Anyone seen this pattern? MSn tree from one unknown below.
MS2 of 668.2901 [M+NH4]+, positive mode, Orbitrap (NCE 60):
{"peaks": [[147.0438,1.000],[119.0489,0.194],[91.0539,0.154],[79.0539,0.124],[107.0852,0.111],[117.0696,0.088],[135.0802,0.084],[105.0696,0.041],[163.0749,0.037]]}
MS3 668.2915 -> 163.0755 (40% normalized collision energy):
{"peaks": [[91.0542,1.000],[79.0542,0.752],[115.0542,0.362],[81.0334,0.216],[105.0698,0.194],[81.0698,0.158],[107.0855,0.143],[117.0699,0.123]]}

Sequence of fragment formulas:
C32H46NO14+ -(C22H35NO12)-> C10H11O2+
1. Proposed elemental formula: C32H42O14
2. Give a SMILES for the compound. CC(=O)OCC1(O)CCC2C(COC3OC(CO)C(O)C(O)C3OC(=O)C=Cc3ccc(O)cc3)=COC(OC(=O)CC(C)C)C21
